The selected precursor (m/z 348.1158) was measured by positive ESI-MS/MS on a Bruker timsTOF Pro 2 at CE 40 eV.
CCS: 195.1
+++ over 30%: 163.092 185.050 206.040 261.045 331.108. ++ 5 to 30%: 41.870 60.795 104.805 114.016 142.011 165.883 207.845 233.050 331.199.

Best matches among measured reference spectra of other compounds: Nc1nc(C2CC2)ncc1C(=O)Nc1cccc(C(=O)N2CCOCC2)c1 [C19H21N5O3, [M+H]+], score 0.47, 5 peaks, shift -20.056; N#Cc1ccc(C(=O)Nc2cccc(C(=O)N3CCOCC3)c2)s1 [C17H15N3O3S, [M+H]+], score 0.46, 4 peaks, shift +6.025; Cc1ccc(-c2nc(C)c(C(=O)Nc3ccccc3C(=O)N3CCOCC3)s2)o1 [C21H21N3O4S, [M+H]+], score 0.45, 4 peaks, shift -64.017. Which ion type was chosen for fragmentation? [M+H]+. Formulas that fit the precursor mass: C17H15F2N3O3 (+1.1 ppm), C12H18F5N3OS (-1.6 ppm), C12H15F6N3O2 (+4.8 ppm), C16H17N3O6 (-9.3 ppm), C15H17N5O3S (+9.5 ppm); 81 CHNOPSFCl formulas within 10 ppm. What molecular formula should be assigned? C17H15F2N3O3. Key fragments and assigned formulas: 185.050 C11H6FN2+, 142.011 C6H2F2NO+, 114.016 C5H2F2N+. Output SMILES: O=C(Nc1cccc(C(=O)N2CCOCC2)c1)c1ncc(F)cc1F.
